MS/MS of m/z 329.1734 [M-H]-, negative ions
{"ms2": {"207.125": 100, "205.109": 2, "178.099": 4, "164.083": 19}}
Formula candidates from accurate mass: C16H22N6O2 (+0.8 ppm), C13H23FN6O3 (-2.7 ppm), C9H27N6O5P (+7.9 ppm); 34 CHNOPSFCl formulas within 10 ppm. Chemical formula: C16H22N6O2. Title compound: 1-{3-[2-(dimethylamino)-6-hydroxypyrimidin-4-yl]pyrrolidin-1-yl}-2-(1-methyl-1H-pyrazol-4-yl)ethan-1-one. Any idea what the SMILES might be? CN(C)c1nc(O)cc(C2CCN(C(=O)Cc3cnn(C)c3)C2)n1. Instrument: Bruker timsTOF Pro 2. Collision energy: 40 eV. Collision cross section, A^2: 189.3.
